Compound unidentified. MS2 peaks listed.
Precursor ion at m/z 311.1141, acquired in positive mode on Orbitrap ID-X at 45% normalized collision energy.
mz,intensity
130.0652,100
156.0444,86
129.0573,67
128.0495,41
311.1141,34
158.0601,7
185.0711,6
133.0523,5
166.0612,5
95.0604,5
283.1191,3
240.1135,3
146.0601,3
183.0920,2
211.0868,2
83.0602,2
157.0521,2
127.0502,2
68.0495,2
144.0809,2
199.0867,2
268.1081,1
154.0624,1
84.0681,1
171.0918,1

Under [M+H]+, neutral M equals 311.1141 - 1.0073 = 310.1068 Da.
Exam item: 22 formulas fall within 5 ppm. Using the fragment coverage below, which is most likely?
C8H16ClFN8O2 -0.2 ppm, 98%
C16H14N4O3 +0.8 ppm, 100%
C13H15FN4O4 -2.9 ppm, 97%
C10H15N8O2P +4.1 ppm, 97%
C14H19N2O4P -4.6 ppm, 96%
Rather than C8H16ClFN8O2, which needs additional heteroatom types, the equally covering C16H14N4O3 is selected (+0.8 ppm, RDBE 12).
Main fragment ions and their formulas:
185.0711 C11H9N2O+, loss of C5H6N2O2
166.0612 C7H8N3O2+, loss of C9H7NO
158.0601 C10H8NO+, loss of C6H7N3O2
156.0444 C10H6NO+, loss of C6H9N3O2
130.0652 C9H8N+, loss of C7H7N3O3
129.0573 C9H7N+, loss of C7H8N3O3
128.0495 C9H6N+, loss of C7H9N3O3
Annotated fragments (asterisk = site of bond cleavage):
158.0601 *C(=O)c1ccnc2ccccc12
156.0444 *C(=O)c1ccnc2ccccc12
130.0652 *c1ccnc2ccccc12
129.0573 *c1ccnc2ccccc12
Spectrum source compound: O=C1NC(=O)N2CCN(C(=O)c3ccnc4ccccc34)CC12, C16H14N4O3.
